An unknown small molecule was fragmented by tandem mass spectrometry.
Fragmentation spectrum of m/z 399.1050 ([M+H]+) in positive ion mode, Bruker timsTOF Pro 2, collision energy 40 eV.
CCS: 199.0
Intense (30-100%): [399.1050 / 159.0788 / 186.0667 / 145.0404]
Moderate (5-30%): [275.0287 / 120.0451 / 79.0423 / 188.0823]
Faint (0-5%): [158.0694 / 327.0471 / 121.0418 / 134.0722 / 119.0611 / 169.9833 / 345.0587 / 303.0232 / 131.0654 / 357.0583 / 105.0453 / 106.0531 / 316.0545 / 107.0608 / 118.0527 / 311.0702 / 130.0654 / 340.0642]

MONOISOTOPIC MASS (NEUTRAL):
398.0968
State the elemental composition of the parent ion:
C20H20ClN4OS+
Top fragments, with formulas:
327.0471 C16H12ClN4S+; 188.0823 C10H10N3O+; 186.0667 C10H8N3O+; 158.0694 C9H8N3+; 134.0722 C7H8N3+; 79.0423 C5H5N+
Label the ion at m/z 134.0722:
C7H8N3+
Neutral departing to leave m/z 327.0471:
C4H8O
Write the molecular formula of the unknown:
C20H19ClN4OS
What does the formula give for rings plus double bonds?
13
Which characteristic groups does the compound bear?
amide, thioether, benzene ring, pyridine, pyrazole, aryl chloride
Molecular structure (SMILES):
Cc1c(C(=O)N2CCC(C)Sc3ccc(Cl)cc32)cnn1-c1ccncc1
